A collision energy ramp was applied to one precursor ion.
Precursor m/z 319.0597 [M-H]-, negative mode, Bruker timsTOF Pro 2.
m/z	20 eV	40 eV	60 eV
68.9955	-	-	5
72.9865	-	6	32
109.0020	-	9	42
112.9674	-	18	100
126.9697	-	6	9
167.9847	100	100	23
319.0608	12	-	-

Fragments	167.9847 C3HF3N3S-
Formula	C10H11F3N6OS
Smiles	CCCn1cc(NC(=O)Nc2nnc(C(F)(F)F)s2)cn1
